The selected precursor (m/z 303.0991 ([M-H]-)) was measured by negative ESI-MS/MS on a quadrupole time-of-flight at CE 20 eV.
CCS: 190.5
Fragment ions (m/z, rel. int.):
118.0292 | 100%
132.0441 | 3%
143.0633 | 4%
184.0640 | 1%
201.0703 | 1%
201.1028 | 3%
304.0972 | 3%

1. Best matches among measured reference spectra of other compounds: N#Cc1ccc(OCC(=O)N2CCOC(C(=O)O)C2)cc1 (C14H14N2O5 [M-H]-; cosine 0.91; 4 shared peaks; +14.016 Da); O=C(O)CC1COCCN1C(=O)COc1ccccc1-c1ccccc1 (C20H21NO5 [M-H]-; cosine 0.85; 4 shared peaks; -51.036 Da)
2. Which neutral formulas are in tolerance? C16H20N2S2 (-1.4 ppm), C15H16N2O5 (+1.5 ppm), C10H17ClF4N4 (-4.6 ppm); 50 CHNOPSFCl formulas within 10 ppm
3. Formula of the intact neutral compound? C15H16N2O5
4. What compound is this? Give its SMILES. N#Cc1ccc(OCC(=O)N2CCOCC2CC(=O)O)cc1
